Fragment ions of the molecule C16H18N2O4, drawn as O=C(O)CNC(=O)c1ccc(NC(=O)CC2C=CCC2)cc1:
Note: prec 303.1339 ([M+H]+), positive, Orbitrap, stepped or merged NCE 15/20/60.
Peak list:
**minor** 65.0383 [C5H5+] / 110.0596 [C6H8NO+]
**moderate** 67.0539 [C5H7+] / 92.0491 [C6H6N+]
**major** 120.0440 [C7H6NO+] / 228.1019 [C14H14NO2+]
